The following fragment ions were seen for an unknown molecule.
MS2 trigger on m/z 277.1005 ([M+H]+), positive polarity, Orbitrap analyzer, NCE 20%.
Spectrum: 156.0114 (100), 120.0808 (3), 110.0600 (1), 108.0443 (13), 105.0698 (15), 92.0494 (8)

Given [M+H]+, one obtains M = 277.1005 - 1.0073 = 276.0932 Da.
A 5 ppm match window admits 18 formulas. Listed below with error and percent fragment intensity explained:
C14H16N2O2S -0.1 ppm, 100%
C12H10F2N6 -1.0 ppm, 90%
C9H17ClN6S +3.0 ppm, 19%
C11H14F2N2O4 +3.8 ppm, 29%
C11H17FN2O3S -4.2 ppm, 100%
Fragment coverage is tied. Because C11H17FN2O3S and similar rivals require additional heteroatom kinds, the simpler C14H16N2O2S is chosen (-0.1 ppm; RDBE 8).
Explaining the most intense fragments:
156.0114 C6H6NO2S+, loss of C8H11N
105.0698 C8H9+, loss of C6H8N2O2S
92.0494 C6H6N+, loss of C8H11NO2S
Candidate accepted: Nc1ccc(S(=O)(=O)NCCc2ccccc2)cc1, C14H16N2O2S.
Name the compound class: Benzenoids > Benzene and substituted derivatives > Benzenesulfonamides
